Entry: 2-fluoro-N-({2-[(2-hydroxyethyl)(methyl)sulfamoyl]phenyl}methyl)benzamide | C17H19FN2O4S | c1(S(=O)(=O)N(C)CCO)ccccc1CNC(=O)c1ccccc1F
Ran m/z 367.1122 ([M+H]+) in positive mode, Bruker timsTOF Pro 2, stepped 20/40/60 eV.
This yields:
m/z 75.0228 (3)(C6H3+) m/z 76.0757 (7)(C3H10NO+) m/z 95.0292 (18)(C6H4F+) m/z 123.0244 (100)(C7H4FO+) m/z 292.0440 (32)(C14H11FNO3S+) m/z 294.0415 (2)
CCS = 177.1
